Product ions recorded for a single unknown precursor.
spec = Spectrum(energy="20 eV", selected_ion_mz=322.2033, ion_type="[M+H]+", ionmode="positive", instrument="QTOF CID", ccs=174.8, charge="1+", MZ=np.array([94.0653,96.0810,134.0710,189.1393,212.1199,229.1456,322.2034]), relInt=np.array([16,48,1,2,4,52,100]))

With [M+H]+ as the ion type, we get M = 322.2033 - 1.0073 = 321.1960.
Candidate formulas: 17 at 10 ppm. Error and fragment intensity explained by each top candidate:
C16H24FN5O -1.4 ppm, 100%
C19H23N5 +2.1 ppm, 100%
C11H27N7O2S +4.1 ppm, 97%
Parsimony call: C19H23N5 (+2.1 ppm, RDBE 11) beats C16H24FN5O, which covers the fragments equally but needs more heteroatom kinds.
Product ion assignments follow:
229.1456 C13H17N4+, loss of C6H7N
212.1199 C13H14N3+, loss of C6H10N2
96.0810 C6H10N+, loss of C13H14N4
94.0653 C6H8N+, loss of C13H16N4
All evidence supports C19H23N5 with the connectivity Cc1ccnc(NCC2CCCN(Cc3cccnc3)C2)c1C#N.
